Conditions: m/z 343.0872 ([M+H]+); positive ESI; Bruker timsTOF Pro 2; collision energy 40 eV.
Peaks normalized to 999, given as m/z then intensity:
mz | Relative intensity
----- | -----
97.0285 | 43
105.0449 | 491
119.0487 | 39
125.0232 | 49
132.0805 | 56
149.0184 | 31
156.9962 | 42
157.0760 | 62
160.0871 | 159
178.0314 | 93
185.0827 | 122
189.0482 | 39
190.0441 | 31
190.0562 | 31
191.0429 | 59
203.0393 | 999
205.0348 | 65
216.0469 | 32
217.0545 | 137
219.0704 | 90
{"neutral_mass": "342.0787", "formula": "C16H14N4O3S", "rdbe": "12", "groups": "phenol; thioether; pyridine", "name": "5-hydroxy-2-({[4-(prop-2-en-1-yl)-5-(pyridin-4-yl)-4H-1,2,4-triazol-3-yl]sulfanyl}methyl)-4H-pyran-4-one", "smiles": "n1ccc(-c2nnc(SCc3cc(=O)c(O)co3)n2CC=C)cc1"}
